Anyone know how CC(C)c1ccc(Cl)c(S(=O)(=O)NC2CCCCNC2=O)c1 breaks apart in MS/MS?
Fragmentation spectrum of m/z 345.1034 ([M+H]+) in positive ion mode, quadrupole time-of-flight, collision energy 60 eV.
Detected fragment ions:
strong (>30%): 84.081 91.055 115.055 117.070 125.016
medium (5-30%): 103.055 138.023 185.991
Collision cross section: 179.3
